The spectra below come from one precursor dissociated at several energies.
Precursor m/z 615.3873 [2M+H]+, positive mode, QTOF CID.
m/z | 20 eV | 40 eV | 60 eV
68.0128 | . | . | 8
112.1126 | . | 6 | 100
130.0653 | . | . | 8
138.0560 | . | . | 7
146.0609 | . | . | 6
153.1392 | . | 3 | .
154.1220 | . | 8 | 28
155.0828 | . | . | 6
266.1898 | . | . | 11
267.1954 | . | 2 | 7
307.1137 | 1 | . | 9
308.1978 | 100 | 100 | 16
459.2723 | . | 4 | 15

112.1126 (C7H14N+) becomes the base peak at high energy, while 308.1978 (C16H26N3O3+) holds that role at low energy.
MS2 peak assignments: 308.1978 C16H26N3O3+, 154.1220 C9H16NO+, 112.1126 C7H14N+. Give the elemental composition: C16H25N3O3. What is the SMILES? CC(=O)N1CCC(NC(=O)c2conc2C(C)C)C(C)(C)C1.
